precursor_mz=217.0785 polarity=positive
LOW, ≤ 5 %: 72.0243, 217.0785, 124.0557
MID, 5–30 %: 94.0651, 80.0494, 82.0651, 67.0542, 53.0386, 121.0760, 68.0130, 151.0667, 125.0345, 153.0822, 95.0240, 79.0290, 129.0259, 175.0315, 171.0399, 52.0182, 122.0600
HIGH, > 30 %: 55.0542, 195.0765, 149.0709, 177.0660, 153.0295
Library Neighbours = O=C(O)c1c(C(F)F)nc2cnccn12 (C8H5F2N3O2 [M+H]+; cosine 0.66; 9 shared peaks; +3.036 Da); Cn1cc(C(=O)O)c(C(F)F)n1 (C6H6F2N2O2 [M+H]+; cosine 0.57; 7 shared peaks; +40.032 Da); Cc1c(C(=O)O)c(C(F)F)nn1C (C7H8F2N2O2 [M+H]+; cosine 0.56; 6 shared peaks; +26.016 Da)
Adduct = [M+H]+
Formula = C9H10F2N2O2
Smiles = O=C(O)c1c(C(F)F)nc2n1CCCC2
Instrument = Orbitrap ID-X
Collision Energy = 60% (normalized)
